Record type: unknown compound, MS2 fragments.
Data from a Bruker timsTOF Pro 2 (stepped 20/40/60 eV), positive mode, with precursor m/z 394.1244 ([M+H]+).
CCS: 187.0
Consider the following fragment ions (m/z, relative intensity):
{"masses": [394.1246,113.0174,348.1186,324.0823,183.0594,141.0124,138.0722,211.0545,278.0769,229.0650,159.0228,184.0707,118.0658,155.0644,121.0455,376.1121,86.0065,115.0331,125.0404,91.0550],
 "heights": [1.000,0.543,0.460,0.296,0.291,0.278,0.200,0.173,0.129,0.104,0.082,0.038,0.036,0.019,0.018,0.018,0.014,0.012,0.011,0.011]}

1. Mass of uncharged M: 393.1159
2. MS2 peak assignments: 348.1186 C17H19FN3O2S+; 324.0823 C14H15FN3O3S+; 278.0769 C13H13FN3OS+; 138.0722 C8H9FN+
3. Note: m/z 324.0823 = C14H15FN3O3S+
4. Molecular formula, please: C18H20FN3O4S
5. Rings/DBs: 10
6. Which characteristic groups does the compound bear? carboxylic acid, amide, benzene ring, thiazole, aryl fluoride
7. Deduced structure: CC(C)C(=O)Nc1nc(CC(=O)NC(Cc2ccc(F)cc2)C(=O)O)cs1
